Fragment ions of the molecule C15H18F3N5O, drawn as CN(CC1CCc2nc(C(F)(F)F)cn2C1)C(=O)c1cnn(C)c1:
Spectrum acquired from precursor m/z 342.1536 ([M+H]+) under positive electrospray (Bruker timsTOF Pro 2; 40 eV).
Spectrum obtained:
203.079 8
183.074 14
163.068 3
109.041 100
Collision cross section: 174.8
